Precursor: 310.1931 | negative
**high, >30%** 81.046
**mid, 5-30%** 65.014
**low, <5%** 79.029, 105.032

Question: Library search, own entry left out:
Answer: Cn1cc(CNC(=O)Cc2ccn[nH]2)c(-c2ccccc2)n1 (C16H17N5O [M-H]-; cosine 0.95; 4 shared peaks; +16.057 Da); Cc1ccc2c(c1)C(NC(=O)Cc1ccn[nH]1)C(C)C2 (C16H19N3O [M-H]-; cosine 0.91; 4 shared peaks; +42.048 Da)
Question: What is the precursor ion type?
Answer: [M-H]-
Question: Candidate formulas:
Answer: C19H25N3O (+2.0 ppm), C18H30ClNO (-3.9 ppm), C14H25F4N3 (+6.2 ppm), C12H22FN9 (+6.9 ppm); 16 CHNOPSFCl formulas within 10 ppm
Question: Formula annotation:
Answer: C19H25N3O
Question: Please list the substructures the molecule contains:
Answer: amide, benzene ring, pyrazole
Question: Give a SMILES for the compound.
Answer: O=C(Cc1ccn[nH]1)NC(CC1CCCCC1)c1ccccc1
Question: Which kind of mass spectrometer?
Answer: Bruker timsTOF Pro 2
Question: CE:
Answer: 60 eV
Question: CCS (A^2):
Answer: 182.7
